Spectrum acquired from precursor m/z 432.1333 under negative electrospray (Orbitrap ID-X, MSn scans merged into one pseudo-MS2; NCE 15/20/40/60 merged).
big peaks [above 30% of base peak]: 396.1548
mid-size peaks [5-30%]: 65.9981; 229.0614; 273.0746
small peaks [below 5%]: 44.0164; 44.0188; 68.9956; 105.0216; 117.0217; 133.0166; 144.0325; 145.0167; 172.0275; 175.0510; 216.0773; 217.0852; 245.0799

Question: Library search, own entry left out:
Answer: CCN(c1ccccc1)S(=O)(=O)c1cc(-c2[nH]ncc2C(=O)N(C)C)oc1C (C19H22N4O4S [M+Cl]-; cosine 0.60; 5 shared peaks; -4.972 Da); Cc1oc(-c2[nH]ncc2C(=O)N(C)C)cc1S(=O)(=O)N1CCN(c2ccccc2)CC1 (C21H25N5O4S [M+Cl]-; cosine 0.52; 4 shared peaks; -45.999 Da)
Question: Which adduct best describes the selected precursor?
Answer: [M+Cl]-
Question: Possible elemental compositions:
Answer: C21H23N3O5 (+0.3 ppm), C13H25ClFN7O4 (-0.4 ppm), C10H27F3N7O2PS (+0.6 ppm), C17H30F2NO3PS (-3.3 ppm), C19H28NO6P (-3.8 ppm); 55 CHNOPSFCl formulas within 5 ppm
Question: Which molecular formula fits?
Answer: C21H23N3O5
Question: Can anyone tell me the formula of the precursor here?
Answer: C21H23ClN3O5-
Question: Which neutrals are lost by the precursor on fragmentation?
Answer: ClH (hydrogen chloride) to 396.1548
Question: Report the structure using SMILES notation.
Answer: O=c1c(NC(CC)c2ccc(C)o2)c(Nc2cccc(C(=O)N(C)C)c2O)c1=O
Question: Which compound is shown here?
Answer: Navarixin
